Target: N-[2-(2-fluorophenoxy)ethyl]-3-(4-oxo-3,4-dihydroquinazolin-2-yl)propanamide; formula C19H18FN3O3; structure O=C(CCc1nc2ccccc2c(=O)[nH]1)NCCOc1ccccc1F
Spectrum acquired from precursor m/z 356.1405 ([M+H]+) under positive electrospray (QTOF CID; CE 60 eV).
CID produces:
92.0496 → 0.10
120.0449 → 0.11
130.0655 → 0.15
132.0448 → 0.18
155.0613 → 0.12
173.0717 → 1.00
201.0668 → 0.06
CCS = 183.2
